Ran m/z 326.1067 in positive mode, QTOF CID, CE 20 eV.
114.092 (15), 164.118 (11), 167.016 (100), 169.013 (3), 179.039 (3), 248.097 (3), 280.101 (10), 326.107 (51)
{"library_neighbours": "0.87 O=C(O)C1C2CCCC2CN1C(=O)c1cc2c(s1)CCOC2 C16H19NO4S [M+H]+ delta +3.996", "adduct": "[M+H]+", "neutral_mass": "325.0984", "formula": "C15H19NO5S", "smiles": "O=C(NC(C(=O)O)C1CCCOC1)c1cc2c(s1)CCOC2", "name": "2-(oxan-3-yl)-2-({4H,6H,7H-thieno[3,2-c]pyran-2-yl}formamido)acetic acid"}
